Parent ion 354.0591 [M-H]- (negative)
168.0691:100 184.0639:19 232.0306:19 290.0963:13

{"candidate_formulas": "C14H17N3O4S2 (+0.9 ppm), C9H19ClFNO10 (-5.0 ppm), C14H17F4NOS2 (-6.7 ppm), C11H18F5NO2S2 (-10.0 ppm); 117 CHNOPSFCl formulas within 10 ppm", "formula": "C14H17N3O4S2", "smiles": "CCN(C)S(=O)(=O)c1ccc(S(=O)(=O)Nc2ccccn2)cc1", "instrument": "Bruker timsTOF Pro 2", "collision_energy": "40 eV", "ccs": "177.8"}
